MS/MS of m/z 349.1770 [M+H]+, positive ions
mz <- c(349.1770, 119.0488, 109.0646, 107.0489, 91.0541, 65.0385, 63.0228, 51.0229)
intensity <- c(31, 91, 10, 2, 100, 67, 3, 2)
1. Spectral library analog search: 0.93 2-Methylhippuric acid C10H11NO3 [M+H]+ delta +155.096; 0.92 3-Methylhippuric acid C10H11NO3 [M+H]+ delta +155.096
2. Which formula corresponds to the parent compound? C19H20N6O
3. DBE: 13
4. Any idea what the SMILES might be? Cc1ccccc1C(=O)N1CCN(c2cc(-n3cccn3)ncn2)CC1
5. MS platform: Orbitrap ID-X, MSn scans merged into one pseudo-MS2
6. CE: merged NCE 20/30/40/60
